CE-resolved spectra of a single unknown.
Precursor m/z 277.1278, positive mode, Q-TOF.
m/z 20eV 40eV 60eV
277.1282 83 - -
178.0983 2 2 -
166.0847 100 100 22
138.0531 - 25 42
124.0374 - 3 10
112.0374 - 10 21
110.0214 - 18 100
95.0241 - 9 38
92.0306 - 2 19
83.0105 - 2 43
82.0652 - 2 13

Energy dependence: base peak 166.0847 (C7H11F3N+) at low CE -> 110.0214 (C3H3F3N+) at high CE.
{"adduct": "[M+H]+", "fragments": "166.0847 C7H11F3N+; 138.0531 C5H7F3N+; 112.0374 C3H5F3N+; 110.0214 C3H3F3N+; 95.0241 C4H3N2O+; 92.0306 C3H4F2N+; 83.0105 C2H2F3+; 82.0652 C5H8N+", "formula": "C11H15F3N4O", "smiles": "O=C(NC1CCCN(CC(F)(F)F)C1)c1cc[nH]n1"}
